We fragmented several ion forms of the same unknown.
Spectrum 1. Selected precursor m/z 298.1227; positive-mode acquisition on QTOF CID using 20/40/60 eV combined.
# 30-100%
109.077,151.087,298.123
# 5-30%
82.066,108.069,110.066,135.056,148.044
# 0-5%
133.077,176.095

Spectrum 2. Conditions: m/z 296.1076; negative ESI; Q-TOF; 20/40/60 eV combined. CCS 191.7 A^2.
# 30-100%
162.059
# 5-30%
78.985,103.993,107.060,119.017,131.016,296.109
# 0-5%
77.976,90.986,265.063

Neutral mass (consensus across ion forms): 297.1154 from 298.1227 as [M+H]+, 297.1149 from 296.1076 as [M-H]-
Question: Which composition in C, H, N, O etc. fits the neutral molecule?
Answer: C13H19N3O3S
Question: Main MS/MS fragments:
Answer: from the [M-H]- precursor, 162.059 C6H12NO2S-, 131.016 C5H7O2S-, 119.017 C4H7O2S-, 107.060 C6H7N2-, 78.985 CH3O2S-
Question: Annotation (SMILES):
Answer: Cc1ncccc1NC(=O)CC1CS(=O)(=O)CCN1C
